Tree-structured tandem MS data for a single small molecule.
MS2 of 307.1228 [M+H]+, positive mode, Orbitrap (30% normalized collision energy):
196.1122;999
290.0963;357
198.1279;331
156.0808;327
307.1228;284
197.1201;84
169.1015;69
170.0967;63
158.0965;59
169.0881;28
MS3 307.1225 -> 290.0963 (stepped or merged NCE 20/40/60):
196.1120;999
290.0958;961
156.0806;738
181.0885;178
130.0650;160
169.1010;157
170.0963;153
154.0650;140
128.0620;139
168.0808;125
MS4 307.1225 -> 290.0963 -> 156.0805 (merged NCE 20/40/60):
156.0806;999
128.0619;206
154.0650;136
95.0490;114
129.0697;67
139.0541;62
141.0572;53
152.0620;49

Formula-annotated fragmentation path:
C14H19N4O2S+ -(H3N)-> C14H16N3O2S+
FORMULA	C14H18N4O2S
SMILES	NS(=O)(=O)CCc1cn(-c2cccc3c2CCCC3)nn1
